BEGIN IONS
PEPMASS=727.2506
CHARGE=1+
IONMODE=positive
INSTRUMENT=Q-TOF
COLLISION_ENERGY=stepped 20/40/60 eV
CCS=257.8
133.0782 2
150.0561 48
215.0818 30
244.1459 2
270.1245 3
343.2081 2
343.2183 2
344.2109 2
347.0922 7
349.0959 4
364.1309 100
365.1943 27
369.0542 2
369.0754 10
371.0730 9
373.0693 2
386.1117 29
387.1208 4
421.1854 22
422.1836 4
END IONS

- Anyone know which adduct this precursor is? [2M+H]+
- Exact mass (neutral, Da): 363.1219
- MolecularFormula: C20H17N3O4
- Assign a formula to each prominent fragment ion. 364.1309 C20H18N3O4+; 215.0818 C12H11N2O2+; 150.0561 C8H8NO2+
- Total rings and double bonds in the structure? 14
- Which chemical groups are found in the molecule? amide; lactam; benzene ring; indole
- Molecular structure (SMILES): O=C(Nc1cccc2[nH]ccc12)C1CC(=O)N(c2ccc3c(c2)OCO3)C1
